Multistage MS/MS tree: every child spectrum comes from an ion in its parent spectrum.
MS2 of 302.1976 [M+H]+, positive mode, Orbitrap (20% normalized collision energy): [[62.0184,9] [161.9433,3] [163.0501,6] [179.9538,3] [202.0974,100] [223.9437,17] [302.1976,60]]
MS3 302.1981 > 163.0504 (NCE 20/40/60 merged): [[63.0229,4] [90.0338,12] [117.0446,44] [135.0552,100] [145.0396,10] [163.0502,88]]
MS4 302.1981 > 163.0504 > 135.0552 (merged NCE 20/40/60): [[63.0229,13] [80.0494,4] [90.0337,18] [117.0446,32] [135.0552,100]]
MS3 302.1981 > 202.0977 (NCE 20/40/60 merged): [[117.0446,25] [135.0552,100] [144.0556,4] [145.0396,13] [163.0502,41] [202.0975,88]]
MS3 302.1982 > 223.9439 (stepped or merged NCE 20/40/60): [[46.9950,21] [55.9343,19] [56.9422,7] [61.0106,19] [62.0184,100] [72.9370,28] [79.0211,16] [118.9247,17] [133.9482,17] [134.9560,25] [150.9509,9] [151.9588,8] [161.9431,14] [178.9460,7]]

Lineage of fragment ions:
C16H24N5O+ -(C5H12N2)-> C11H12N3O+
Suggest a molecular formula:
C16H23N5O
Which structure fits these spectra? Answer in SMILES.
CC(CNC(=O)c1ccc2cc[nH]c2n1)N1CCN(C)CC1
